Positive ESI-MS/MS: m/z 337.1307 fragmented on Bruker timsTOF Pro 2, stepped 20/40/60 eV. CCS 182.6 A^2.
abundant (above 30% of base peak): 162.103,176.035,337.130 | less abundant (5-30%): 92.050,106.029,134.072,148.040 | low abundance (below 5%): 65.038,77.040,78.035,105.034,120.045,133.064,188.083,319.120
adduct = [M+H]+
neutral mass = 336.1222
formula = C18H16N4O3
name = N-(1-ethyl-1H-1,3-benzodiazol-2-yl)-3-oxo-3,4-dihydro-2H-1,4-benzoxazine-7-carboxamide
smiles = CCn1c(NC(=O)c2ccc3c(c2)OCC(=O)N3)nc2ccccc21
